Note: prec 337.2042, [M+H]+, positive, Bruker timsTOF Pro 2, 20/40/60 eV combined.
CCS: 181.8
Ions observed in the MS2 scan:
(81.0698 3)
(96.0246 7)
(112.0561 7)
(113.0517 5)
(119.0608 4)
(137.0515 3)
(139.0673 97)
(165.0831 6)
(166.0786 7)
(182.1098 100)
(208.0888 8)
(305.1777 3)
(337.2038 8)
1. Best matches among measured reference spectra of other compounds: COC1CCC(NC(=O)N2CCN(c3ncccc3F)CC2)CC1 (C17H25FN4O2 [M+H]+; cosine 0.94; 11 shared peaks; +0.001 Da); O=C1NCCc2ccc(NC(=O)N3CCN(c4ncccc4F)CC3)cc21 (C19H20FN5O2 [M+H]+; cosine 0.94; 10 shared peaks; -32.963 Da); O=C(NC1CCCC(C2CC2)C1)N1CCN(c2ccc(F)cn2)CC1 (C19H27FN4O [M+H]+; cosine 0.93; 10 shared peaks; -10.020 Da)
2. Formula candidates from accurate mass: C18H29N2O2P (+0.8 ppm), C17H25FN4O2 (+2.3 ppm), C18H34Cl2O (-5.2 ppm); 27 CHNOPSFCl formulas within 10 ppm
3. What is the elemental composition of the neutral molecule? C17H25FN4O2
4. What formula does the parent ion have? C17H26FN4O2+
5. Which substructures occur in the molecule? methoxy, urea, pyridine, piperazine, aryl fluoride
6. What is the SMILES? COC1CCCCC1NC(=O)N1CCN(c2ncccc2F)CC1
